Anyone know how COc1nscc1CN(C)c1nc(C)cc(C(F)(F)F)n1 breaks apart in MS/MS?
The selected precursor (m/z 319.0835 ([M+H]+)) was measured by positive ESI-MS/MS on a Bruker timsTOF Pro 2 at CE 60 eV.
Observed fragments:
mass_to_charge 70.9960 intensity 91.4
mass_to_charge 73.0116 intensity 45.4
mass_to_charge 98.0066 intensity 36.9
mass_to_charge 98.9906 intensity 100.0
mass_to_charge 101.0062 intensity 54.2
mass_to_charge 116.0313 intensity 31.0
mass_to_charge 128.0171 intensity 54.4
mass_to_charge 128.0313 intensity 27.9
mass_to_charge 141.0265 intensity 17.0
mass_to_charge 143.0423 intensity 36.3
mass_to_charge 148.0376 intensity 13.7
mass_to_charge 161.0327 intensity 20.4
mass_to_charge 163.0491 intensity 21.3
mass_to_charge 183.0611 intensity 35.6
mass_to_charge 184.0687 intensity 19.8
mass_to_charge 204.0752 intensity 41.7
